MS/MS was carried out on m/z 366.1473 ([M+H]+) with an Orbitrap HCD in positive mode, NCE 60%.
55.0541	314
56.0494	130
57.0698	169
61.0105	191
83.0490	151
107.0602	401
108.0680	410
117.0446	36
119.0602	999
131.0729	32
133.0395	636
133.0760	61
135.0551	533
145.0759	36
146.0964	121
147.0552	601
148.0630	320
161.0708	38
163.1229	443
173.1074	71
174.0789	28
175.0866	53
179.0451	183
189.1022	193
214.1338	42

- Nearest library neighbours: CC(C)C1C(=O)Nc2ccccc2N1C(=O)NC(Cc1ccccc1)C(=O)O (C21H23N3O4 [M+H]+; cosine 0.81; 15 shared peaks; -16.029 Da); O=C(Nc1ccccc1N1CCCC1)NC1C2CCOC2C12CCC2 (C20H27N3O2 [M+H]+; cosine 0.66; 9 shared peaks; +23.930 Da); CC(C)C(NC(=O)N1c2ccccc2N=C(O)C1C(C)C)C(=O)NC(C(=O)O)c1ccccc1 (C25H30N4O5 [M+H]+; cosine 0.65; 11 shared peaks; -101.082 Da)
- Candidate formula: C17H23N3O4S
- Precursor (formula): C17H24N3O4S+
- Substructures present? carboxylic acid; lactam; urea; thioether; benzene ring
- Compound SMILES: CSCCC(NC(=O)N1c2ccccc2NC(=O)C1C(C)C)C(=O)O
